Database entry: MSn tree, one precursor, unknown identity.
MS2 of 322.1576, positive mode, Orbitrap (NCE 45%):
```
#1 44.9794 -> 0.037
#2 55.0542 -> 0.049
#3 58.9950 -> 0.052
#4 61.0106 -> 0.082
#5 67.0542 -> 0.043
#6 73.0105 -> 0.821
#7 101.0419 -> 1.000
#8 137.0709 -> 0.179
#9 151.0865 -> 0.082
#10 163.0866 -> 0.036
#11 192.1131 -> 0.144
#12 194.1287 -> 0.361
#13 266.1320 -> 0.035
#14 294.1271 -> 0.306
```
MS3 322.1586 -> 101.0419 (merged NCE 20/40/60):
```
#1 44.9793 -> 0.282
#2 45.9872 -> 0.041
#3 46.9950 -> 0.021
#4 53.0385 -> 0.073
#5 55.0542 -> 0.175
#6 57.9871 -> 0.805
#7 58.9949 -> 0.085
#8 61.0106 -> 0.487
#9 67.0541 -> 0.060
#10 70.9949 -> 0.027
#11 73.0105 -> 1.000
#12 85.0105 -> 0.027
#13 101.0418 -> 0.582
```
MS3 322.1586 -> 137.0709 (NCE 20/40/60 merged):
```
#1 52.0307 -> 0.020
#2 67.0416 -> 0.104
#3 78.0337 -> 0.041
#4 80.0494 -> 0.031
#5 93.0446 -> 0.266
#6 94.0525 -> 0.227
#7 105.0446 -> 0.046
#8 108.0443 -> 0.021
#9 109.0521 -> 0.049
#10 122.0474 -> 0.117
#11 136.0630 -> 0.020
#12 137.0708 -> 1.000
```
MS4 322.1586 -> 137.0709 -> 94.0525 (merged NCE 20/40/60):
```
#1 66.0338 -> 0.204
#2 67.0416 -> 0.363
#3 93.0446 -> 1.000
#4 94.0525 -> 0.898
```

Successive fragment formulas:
C16H24N3O2S+ -(C11H15N3O2)-> C5H9S+
C16H24N3O2S+ -(C9H15NOS)-> C7H9N2O+ -(C2H3O)-> C5H6N2+
ADDUCT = [M+H]+
FORMULA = C16H23N3O2S
SMILES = CSC1(C(=O)N2CCN(c3cncc(OC)c3)CC2)CCC1
